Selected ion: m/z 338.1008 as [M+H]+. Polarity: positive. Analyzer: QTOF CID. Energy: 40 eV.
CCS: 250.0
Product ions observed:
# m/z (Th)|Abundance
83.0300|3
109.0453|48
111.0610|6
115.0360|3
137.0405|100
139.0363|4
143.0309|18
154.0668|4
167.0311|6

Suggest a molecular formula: C17H14F3NO3
Best-matching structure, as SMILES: Cc1c(F)cccc1C(=O)NC(CC(=O)O)c1ccc(F)cc1F
